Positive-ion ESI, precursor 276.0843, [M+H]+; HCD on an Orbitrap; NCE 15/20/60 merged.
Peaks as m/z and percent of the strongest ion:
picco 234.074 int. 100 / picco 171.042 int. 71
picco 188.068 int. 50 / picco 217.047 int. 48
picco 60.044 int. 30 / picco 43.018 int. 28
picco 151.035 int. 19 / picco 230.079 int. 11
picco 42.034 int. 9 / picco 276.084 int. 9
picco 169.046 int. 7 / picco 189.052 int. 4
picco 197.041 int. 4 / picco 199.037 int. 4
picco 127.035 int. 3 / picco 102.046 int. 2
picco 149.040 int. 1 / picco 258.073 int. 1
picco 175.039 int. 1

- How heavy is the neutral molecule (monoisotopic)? 275.0769
- Label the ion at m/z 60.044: C2H6NO+
- What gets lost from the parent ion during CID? C2H2O (ketene) to 234.074, CH2O2 (formic acid (or H2O + CO)) to 230.079
- Which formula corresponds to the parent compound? C12H12F3NO3
- Which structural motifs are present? carboxylic acid, amide, benzene ring, trifluoromethyl
- Please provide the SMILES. CC(=O)NC(C)(C(=O)O)c1cccc(C(F)(F)F)c1
- Name: 2-acetamido-2-[3-(trifluoromethyl)phenyl]propanoic acid
